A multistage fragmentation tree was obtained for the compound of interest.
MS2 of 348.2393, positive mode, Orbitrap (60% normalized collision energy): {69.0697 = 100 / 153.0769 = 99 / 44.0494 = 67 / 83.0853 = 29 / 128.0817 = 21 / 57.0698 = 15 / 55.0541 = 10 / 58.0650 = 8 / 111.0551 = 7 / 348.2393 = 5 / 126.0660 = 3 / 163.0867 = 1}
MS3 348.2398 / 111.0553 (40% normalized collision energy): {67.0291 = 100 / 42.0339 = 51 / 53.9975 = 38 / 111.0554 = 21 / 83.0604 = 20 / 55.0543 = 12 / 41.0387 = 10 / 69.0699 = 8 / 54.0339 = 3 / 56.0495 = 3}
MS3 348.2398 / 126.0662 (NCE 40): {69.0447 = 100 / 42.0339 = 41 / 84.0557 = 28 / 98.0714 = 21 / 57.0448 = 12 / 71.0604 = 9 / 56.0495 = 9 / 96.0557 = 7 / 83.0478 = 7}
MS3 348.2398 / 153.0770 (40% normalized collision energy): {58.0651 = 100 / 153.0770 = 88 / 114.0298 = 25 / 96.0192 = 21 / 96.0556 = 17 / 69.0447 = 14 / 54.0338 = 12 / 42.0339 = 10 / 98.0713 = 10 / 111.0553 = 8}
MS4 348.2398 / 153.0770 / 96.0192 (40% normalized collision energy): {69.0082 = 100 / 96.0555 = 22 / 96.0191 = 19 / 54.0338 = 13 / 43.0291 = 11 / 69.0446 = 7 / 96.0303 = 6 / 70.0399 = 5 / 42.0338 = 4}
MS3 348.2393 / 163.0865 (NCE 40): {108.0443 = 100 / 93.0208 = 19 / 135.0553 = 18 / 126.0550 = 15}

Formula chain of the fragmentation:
C18H30N5O2+, minus C12H21NO gives C6H9N4O+, minus C3H7N gives C3H2N3O+
- What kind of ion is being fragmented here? [M+H]+
- Deduce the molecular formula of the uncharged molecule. C18H29N5O2
- Putative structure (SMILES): CN(Cc1nnc2n1CCN(C)C2=O)C(=O)CC1CCC(C)(C)CC1
